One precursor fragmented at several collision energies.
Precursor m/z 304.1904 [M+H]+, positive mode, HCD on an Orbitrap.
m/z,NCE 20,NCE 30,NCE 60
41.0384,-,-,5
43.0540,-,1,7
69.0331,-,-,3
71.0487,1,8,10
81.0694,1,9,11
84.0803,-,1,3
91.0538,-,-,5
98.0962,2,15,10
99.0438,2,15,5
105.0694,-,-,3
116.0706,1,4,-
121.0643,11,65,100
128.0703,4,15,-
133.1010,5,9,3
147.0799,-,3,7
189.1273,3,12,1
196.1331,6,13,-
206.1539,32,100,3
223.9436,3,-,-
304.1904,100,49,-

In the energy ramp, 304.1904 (C18H26NO3+) starts as the base peak and 121.0643 (C8H9O+) ends as it.
1. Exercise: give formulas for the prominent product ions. 206.1539 C13H20NO+, 196.1331 C11H18NO2+, 189.1273 C13H17O+, 128.0703 C6H10NO2+, 121.0643 C8H9O+, 99.0438 C5H7O2+, 98.0962 C6H12N+, 81.0694 C6H9+
2. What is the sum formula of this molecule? C18H25NO3
3. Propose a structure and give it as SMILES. COc1ccc(C2CCCCN(C(=O)C3CCOC3)C2)cc1
